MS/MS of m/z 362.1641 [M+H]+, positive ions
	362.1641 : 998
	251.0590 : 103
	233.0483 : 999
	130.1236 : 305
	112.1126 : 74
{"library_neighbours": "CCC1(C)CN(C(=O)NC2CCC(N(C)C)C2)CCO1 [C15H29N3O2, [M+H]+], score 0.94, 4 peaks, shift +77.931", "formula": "C19H24ClN3O2", "fragments": "233.0483 C12H10ClN2O+; 130.1236 C7H16NO+; 112.1126 C7H14N+", "smiles": "CCc1[nH]c(-c2ccc(Cl)cc2)nc1C(=O)N1CCC(CO)CC1C", "instrument": "Bruker timsTOF Pro 2", "collision_energy": "20 eV", "ccs": "192.2"}
